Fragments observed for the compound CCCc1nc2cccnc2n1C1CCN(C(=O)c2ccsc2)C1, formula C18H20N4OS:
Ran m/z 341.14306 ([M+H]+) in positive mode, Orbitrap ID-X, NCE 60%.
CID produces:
<mz>96.04399 110.98955 133.06322 162.10246</mz>
<rel_int>4 100 11 44</rel_int>
<assignment>"C5H6NO+" "C5H3OS+" "C7H7N3+" "C9H12N3+"</assignment>
